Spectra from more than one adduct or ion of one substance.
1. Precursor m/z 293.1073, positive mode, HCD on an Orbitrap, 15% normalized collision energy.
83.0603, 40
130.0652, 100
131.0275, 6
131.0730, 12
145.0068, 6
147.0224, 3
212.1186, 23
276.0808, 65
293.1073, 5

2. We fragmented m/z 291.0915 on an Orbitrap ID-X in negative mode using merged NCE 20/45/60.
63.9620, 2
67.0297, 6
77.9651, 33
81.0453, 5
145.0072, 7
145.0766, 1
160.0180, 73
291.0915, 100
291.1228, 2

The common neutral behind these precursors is 292.1000 from 293.1073 as [M+H]+, 292.0988 from 291.0915 as [M-H]-.
FORMULA	C13H16N4O2S
FRAGMENTS	from the [M-H]- precursor, 160.0180 C4H6N3O2S-, 145.0072 C4H5N2O2S-, 81.0453 C4H5N2-, 77.9651 NO2S-, 67.0297 C3H3N2-
SMILES	Cn1cnc(S(=O)(=O)NC2Cc3ccccc3C2N)c1
